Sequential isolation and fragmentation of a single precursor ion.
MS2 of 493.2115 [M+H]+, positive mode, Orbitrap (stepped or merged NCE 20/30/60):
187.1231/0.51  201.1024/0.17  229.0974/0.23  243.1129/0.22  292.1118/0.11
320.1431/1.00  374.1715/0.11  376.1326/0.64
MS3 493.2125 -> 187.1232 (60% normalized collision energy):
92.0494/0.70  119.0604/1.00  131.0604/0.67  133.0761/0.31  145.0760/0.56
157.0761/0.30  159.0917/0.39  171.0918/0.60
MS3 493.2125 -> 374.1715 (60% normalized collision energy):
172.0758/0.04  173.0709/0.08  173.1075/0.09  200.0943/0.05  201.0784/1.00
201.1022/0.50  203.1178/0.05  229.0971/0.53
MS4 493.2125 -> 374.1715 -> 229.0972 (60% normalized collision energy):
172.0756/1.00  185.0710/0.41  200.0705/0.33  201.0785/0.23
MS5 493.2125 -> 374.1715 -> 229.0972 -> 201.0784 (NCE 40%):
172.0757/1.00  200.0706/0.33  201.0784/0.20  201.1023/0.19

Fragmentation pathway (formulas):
C23H33N4O6S+ -(C11H18N2O6S)-> C12H15N2+
formula	C23H32N4O6S
smiles	O=C(CN1C(=O)C2CCCCN2c2ccc(S(=O)(=O)N3CCCC3)cc21)NCC1COCCO1
